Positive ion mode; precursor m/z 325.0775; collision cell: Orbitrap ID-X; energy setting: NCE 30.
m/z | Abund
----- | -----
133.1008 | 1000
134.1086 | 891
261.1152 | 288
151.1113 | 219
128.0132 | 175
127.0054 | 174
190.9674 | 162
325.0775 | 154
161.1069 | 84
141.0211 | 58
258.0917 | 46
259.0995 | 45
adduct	[M+H]+
formula	C15H17ClN2O2S
groups	sulfonamide, benzene ring, pyridine, aryl chloride
smiles	Cc1cc(C)c(C)c(S(=O)(=O)Nc2ccc(Cl)cn2)c1C
